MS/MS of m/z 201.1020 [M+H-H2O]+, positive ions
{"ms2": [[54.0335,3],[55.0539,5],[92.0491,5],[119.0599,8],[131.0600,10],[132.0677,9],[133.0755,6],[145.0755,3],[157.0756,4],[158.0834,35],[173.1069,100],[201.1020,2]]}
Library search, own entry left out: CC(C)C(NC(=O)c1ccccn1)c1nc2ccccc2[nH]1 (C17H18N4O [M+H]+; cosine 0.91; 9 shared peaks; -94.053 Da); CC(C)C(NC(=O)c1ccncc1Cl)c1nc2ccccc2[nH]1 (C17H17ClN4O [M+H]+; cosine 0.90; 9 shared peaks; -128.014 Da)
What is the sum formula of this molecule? C12H14N2O2
Main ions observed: 173.1069 C11H13N2+; 158.0834 C10H10N2+; 131.0600 C8H7N2+
Propose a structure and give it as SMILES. CC(C)(Cc1nc2ccccc2[nH]1)C(=O)O
Instrument: Orbitrap ID-X
CE: NCE 45%
